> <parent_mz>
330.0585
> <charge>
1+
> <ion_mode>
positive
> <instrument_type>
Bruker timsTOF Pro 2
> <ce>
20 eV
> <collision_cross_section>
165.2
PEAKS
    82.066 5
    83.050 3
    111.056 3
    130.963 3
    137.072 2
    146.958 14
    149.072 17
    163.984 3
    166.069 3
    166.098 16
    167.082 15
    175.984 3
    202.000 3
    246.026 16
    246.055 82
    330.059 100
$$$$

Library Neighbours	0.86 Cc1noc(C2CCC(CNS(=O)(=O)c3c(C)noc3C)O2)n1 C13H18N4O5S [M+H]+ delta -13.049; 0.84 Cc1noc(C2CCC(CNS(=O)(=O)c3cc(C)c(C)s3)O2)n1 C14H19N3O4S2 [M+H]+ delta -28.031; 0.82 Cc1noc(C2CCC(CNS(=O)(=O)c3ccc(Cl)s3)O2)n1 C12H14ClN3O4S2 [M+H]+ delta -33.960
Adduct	[M+H]+
Neutral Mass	329.0504
Candidate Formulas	C12H19Cl2FNO2P (-0.7 ppm), C12H15N3O4S2 (+2.5 ppm), C10H17FNO6PS (+4.3 ppm); 84 CHNOPSFCl formulas within 10 ppm
Formula	C12H15N3O4S2
Precursor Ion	C12H16N3O4S2+
Fragments	246.055 C8H12N3O4S+; 246.026 C9H12NO3S2+; 167.082 C8H11N2O2+; 166.098 C8H12N3O+; 149.072 C8H9N2O+; 146.958 C4H3O2S2+; 130.963 C4H3OS2+; 82.066 C5H8N+
Groups	sulfonamide, thiophene
Smiles	Cc1noc(C2CCC(CNS(=O)(=O)c3cccs3)O2)n1
Name	N-{[(2R,5S)-5-(3-methyl-1,2,4-oxadiazol-5-yl)oxolan-2-yl]methyl}thiophene-2-sulfonamide
